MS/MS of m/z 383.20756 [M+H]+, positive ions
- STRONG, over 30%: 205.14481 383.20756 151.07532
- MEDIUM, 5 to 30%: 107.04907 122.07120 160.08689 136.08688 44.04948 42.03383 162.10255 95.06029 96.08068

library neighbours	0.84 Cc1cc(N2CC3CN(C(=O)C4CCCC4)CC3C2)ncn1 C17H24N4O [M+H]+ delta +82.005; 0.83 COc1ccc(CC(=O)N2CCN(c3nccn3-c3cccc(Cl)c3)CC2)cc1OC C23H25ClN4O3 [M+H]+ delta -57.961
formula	C21H26N4O3
fragments	205.14481 C11H17N4+; 151.07532 C9H11O2+; 107.04907 C7H7O+
diagnostic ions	107.04907 = hydroxybenzyl
groups	amide; methoxy; benzene ring; pyrrolidine; pyrimidine
smiles	COc1ccc(CC(=O)N2CC3CN(c4nccc(C)n4)CC3C2)cc1OC
instrument	Orbitrap ID-X, MSn scans merged into one pseudo-MS2
collision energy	stepped or merged NCE 20/40/45/60
